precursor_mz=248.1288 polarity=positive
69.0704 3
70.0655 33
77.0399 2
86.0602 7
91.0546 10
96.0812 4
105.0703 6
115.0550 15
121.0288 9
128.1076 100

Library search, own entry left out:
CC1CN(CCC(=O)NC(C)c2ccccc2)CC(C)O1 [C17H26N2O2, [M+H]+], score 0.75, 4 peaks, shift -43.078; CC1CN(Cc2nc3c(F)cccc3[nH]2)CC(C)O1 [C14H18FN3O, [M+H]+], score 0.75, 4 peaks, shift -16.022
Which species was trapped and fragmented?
[M+H]+
Formula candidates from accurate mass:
C11H18FNO4 (-1.9 ppm), C14H17NO3 (+2.8 ppm), C12H14FN5 (-7.3 ppm); 9 CHNOPSFCl formulas within 10 ppm
Write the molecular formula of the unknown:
C14H17NO3
Chemical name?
1-(2-cyclopropoxybenzoyl)-3-methoxyazetidine
SMILES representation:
COC1CN(C(=O)c2ccccc2OC2CC2)C1
Instrument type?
Bruker timsTOF Pro 2
Which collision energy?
40 eV
CCS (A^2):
153.2
